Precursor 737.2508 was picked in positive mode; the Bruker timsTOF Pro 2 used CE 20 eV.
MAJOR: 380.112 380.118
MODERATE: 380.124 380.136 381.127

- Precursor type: [2M+Na]+
- From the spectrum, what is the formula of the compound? C16H18F3N3O3
- Precursor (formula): C32H36F6N6NaO6+
